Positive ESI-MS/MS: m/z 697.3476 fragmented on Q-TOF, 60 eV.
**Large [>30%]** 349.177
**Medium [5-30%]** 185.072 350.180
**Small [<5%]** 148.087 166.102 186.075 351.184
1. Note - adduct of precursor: [2M+H]+
2. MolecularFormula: C19H20N6O
3. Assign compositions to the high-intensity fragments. 349.177 C19H21N6O+, 185.072 C11H9N2O+
4. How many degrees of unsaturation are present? 13
5. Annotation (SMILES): CNc1cc2c(nn1)CCN(C(=O)c1ccc(-n3nccc3C)cc1)C2
6. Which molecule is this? N-methyl-6-[4-(5-methyl-1H-pyrazol-1-yl)benzoyl]-5H,6H,7H,8H-pyrido[4,3-c]pyridazin-3-amine
